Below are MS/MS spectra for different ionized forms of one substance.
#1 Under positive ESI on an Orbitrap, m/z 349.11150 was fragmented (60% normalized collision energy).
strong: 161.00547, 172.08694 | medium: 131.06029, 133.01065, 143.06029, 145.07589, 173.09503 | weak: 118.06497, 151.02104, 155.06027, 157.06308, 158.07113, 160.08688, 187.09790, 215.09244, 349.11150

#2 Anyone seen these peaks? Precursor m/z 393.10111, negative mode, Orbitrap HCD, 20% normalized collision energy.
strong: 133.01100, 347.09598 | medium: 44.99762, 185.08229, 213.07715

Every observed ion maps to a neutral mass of 348.1042 from 349.11150 as [M+H]+; 348.1029 from 393.10111 as [M+HCOO]-.
1. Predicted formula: C19H16N4OS
2. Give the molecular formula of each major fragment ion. from the [M+HCOO]- precursor, 347.09598 C19H15N4OS-; 213.07715 C11H9N4O-; 185.08229 C10H9N4-; 133.01100 C8H5S-
3. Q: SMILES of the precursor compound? Cn1cc(-c2ccc(CNC(=O)c3cc4ccccc4s3)cn2)cn1
